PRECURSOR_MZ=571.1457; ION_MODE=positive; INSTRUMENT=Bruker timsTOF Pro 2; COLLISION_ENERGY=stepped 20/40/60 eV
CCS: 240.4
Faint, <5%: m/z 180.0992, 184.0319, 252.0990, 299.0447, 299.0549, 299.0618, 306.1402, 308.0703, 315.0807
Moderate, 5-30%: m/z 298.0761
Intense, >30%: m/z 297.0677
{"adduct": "[2M+Na]+", "neutral_mass": "274.0776", "formula": "C14H14N2O2S"}
